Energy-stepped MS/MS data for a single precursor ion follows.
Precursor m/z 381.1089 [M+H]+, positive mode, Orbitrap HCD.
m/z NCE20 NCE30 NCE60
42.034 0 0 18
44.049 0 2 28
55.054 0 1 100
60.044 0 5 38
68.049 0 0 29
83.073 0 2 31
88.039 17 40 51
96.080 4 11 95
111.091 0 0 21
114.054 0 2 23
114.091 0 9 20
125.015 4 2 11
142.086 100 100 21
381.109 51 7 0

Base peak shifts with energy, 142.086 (C7H12NO2+) first, then 55.054 (C4H7+) at the top of the ramp.
1. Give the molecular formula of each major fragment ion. 142.086 C7H12NO2+; 114.091 C6H12NO+; 114.054 C5H8NO2+; 111.091 C6H11N2+; 96.080 C6H10N+; 88.039 C3H6NO2+; 83.073 C5H9N+; 68.049 C4H6N+
2. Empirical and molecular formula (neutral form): C15H19F3N2O4S
3. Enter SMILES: Cc1cc(C(F)(F)F)ccc1S(=O)(=O)NC1CCN(CC(=O)O)CC1
